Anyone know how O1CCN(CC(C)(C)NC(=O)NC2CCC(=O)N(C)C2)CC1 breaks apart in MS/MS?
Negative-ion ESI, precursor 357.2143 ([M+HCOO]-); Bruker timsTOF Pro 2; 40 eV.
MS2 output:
major:
127.087 [C6H11N2O-]
moderate:
96.045 [C5H6NO-],125.070 [C6H9N2O-],153.069 [C7H9N2O2-],311.210 [C15H27N4O3-]
minor:
170.094 [C7H12N3O2-]
